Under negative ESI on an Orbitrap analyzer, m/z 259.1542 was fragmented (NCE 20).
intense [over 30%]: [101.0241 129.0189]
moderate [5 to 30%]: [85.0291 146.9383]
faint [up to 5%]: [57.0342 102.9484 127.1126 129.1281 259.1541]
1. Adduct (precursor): [M-H]-
2. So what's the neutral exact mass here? 260.1624
3. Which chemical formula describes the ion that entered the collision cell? C13H23O5-
4. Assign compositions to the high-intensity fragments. 129.0189 C5H5O4-; 101.0241 C4H5O3-; 85.0291 C4H5O2-
5. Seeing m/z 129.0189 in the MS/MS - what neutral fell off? C8H18O
6. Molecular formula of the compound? C13H24O5
7. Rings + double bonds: 2
8. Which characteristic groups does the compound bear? carboxylic acid; ester; alcohol; long alkyl chain
9. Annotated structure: CCCCCCCCOC(=O)C(O)CCC(=O)O
